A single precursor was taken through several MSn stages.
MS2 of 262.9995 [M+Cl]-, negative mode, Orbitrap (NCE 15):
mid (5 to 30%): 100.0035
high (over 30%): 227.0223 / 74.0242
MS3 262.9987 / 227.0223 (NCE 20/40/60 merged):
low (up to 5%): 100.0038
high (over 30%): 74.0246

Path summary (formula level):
C9H9Cl2N2O3-, minus ClH gives C9H8ClN2O3-
Q: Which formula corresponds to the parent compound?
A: C9H9ClN2O3
Q: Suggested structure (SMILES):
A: O=C(O)CNC(=O)Nc1cccc(Cl)c1
Q: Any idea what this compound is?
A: 2-{[(3-chlorophenyl)carbamoyl]amino}acetic acid
